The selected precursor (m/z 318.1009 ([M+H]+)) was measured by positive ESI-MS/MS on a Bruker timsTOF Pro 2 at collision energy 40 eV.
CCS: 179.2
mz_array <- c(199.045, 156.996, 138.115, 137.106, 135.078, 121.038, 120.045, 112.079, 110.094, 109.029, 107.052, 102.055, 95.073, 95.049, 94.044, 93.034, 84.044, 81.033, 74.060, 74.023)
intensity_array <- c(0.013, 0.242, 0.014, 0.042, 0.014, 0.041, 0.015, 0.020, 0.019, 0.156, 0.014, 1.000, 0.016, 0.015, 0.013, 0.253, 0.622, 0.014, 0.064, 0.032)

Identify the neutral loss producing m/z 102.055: C9H12O4S
What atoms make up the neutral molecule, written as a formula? C13H19NO6S
How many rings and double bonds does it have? 5
Structure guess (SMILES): CC(C)Oc1ccc(S(=O)(=O)NC(C(=O)O)C(C)O)cc1
Compound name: (2S,3S)-3-hydroxy-2-[4-(propan-2-yloxy)benzenesulfonamido]butanoic acid
